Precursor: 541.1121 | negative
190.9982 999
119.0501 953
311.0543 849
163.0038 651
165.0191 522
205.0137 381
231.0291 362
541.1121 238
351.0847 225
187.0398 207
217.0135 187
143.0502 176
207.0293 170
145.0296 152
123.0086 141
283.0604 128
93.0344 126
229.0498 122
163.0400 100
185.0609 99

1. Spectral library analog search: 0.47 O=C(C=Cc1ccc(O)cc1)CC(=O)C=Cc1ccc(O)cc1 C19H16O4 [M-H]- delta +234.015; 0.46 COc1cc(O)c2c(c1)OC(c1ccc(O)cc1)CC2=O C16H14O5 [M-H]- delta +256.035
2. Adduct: [M-H]-
3. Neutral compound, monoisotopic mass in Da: 542.1213
4. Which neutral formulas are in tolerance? C21H28Cl2N8OS2 (-2.0 ppm), C32H19FN4O2S (-3.5 ppm), C30H22O10 (-3.5 ppm), C13H28ClF5N6O5S2 (+4.1 ppm), C25H21F3N6OS2 (+4.3 ppm); 353 CHNOPSFCl formulas within 5 ppm
5. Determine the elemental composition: C30H22O10
6. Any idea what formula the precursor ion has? C30H21O10-
7. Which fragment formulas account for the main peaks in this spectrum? 311.0543 C17H11O6-; 163.0038 C8H3O4-; 119.0501 C8H7O-
8. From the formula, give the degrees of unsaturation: 20
9. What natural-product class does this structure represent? Shikimates and Phenylpropanoids; Flavonoids; Flavanones
10. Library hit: Rhusflavone
11. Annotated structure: O=C1CC(c2ccc(O)cc2)Oc2cc(O)c(-c3c(O)cc(O)c4c3OC(c3ccc(O)cc3)CC4=O)c(O)c21
12. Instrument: Orbitrap ID-X
13. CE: NCE 20/45/60 merged
